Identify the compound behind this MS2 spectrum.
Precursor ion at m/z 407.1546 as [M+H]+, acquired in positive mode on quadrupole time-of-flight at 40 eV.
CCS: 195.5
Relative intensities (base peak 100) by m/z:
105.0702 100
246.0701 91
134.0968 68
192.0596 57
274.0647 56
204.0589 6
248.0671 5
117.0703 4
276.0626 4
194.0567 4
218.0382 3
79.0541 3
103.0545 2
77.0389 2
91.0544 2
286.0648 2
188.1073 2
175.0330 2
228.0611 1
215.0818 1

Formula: C22H22N4O2S
Smiles: O=C(Nc1nnc(Cc2ccccc2)s1)C1CC(=O)N(CCc2ccccc2)C1
Name: N-(5-benzyl-1,3,4-thiadiazol-2-yl)-5-oxo-1-(2-phenylethyl)pyrrolidine-3-carboxamide
